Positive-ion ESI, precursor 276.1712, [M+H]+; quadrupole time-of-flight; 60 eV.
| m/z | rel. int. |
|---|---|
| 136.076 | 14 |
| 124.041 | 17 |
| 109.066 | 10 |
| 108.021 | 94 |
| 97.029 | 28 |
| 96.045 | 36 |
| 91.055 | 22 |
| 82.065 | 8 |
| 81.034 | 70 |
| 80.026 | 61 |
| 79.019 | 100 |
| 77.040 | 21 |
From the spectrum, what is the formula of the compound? C15H21N3O2. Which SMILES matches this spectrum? CCC(CC#N)NC(=O)c1ccc(CN2CCCC2)o1. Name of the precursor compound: N-(1-cyanobutan-2-yl)-5-[(pyrrolidin-1-yl)methyl]furan-2-carboxamide.
